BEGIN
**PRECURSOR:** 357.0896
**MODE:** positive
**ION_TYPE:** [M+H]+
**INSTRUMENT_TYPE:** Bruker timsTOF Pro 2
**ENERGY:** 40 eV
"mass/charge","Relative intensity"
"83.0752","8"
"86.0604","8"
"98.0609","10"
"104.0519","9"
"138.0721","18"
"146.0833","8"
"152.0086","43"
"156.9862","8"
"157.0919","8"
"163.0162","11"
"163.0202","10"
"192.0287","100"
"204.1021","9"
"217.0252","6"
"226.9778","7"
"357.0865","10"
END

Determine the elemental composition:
C13H16F4N2O3S
Please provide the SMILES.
CCCCN(CC(N)=O)S(=O)(=O)c1ccc(F)c(C(F)(F)F)c1
